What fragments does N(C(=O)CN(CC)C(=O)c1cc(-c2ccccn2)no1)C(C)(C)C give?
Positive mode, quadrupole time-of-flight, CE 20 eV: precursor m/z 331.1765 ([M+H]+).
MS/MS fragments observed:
STRONG (above 30% of base peak): [230.093 / 258.092]
MEDIUM (5-30%): [93.011 / 99.008 / 102.070 / 129.000]
WEAK (below 5%): [133.018]
CCS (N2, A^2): 265.0
